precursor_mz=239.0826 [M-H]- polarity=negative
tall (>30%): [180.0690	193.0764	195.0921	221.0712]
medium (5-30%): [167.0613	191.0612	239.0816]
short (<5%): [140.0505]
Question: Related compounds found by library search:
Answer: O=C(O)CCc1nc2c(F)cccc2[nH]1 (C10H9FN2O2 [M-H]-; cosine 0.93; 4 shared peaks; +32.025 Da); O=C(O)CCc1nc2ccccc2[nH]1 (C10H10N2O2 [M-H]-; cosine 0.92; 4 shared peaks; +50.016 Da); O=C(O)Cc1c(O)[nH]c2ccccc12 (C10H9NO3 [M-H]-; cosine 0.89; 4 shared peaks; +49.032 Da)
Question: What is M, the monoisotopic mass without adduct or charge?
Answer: 240.0899
Question: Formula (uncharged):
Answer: C14H12N2O2
Question: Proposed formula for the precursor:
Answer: C14H11N2O2-
Question: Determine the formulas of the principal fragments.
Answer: 221.0712 C14H9N2O-, 195.0921 C13H11N2-, 193.0764 C13H9N2-, 180.0690 C12H8N2-, 167.0613 C11H7N2-
Question: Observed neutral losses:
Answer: H2O (water) to 221.0712; CO2 (carbon dioxide) to 195.0921; CH2O2 (formic acid (or H2O + CO)) to 193.0764
Question: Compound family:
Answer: Harmala alkaloids
Question: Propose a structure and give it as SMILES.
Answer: O=C(O)CCc1nccc2c1[nH]c1ccccc12
Question: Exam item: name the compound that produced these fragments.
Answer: 3-(9H-pyrido(3,4-b)indol-1-yl)propanoic acid
Question: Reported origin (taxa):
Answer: Picrasma quassioides, Eurycoma longifolia, Aerva lanata, Eurycoma harmandiana and 2 more
Question: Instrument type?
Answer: Orbitrap ID-X, MSn scans merged into one pseudo-MS2
Question: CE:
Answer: stepped or merged NCE 20/30/40/60
